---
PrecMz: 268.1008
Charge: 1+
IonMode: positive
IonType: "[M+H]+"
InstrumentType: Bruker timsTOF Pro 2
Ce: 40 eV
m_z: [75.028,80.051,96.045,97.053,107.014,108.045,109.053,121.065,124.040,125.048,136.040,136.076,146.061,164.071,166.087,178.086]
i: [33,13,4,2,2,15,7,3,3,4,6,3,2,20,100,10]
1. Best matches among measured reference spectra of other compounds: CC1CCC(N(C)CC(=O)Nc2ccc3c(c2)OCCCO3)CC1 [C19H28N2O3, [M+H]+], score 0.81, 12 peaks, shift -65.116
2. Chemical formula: C13H17NO3S
3. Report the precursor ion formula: C13H18NO3S+
4. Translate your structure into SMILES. CSCCC(=O)Nc1ccc2c(c1)OCCCO2
